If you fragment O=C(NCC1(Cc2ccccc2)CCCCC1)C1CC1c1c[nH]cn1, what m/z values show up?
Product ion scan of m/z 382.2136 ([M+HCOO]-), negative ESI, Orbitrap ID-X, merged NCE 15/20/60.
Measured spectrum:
336.208: 100 C21H26N3O-
107.061: 79 C6H7N2-
44.998: 45
382.214: 6
106.053: 2 C6H6N2-
